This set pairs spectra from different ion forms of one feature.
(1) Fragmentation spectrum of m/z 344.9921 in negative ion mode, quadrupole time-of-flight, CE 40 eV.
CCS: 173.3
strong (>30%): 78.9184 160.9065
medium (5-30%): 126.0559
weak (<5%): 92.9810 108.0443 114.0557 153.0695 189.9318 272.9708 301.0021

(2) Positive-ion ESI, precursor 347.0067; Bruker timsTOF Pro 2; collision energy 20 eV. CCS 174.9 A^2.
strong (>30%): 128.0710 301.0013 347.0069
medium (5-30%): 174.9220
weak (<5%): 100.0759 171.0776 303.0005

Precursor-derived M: 345.9994 from 344.9921 as [M-H]-, 345.9994 from 347.0067 as [M+H]+.
{"formula": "C12H15BrN2O3S", "fragments": "from the [M-H]- precursor, 189.9318 C5H5BrNS-, 160.9065 C4H2BrS-, 126.0559 C6H8NO2-, 78.9184 Br-", "smiles": "O=C(CN1CCCC1C(=O)O)NCc1cc(Br)cs1", "name": "(2R)-1-({[(4-bromothiophen-2-yl)methyl]carbamoyl}methyl)pyrrolidine-2-carboxylic acid"}
